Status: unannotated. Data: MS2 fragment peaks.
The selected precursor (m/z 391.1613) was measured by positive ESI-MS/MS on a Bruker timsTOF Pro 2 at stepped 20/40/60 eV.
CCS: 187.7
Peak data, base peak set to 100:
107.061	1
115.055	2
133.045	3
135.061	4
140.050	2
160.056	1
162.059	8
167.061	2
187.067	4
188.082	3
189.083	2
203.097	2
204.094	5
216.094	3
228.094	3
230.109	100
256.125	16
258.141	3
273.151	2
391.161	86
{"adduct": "[M+H]+", "neutral_mass": "390.1526", "precursor_ion": "C19H24FN4O2S+", "fragments": "256.125 C15H15FN3+, 230.109 C13H13FN3+, 162.059 C6H12NO2S+", "formula": "C19H23FN4O2S", "rdbe": "10", "groups": "tertiary amine; aniline nitrogen; benzene ring; piperazine; pyrimidine; aryl fluoride", "smiles": "Cc1cnc(N2CCN(C3CCS(=O)(=O)C3)CC2)nc1-c1ccccc1F"}
